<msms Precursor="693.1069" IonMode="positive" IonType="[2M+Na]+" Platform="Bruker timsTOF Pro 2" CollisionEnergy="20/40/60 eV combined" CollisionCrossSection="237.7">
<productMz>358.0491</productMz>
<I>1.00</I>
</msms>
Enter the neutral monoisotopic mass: 335.0592. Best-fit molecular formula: C16H15Cl2N3O.
